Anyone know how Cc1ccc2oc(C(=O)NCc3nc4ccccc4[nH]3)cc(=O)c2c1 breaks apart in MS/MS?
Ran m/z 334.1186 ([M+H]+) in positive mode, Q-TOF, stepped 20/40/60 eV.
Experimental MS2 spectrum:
INTENSE [> 30 %]: m/z 131.0610 [C8H7N2+] 334.1195 [C19H16N3O3+]
MODERATE [5–30 %]: m/z 104.0500 161.0603 [C10H9O2+] 77.0391 [C6H5+]
FAINT [≤ 5 %]: m/z 103.0548 [C8H7+] 204.0659 [C11H10NO3+] 119.0610 [C7H7N2+]
CCS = 187.9
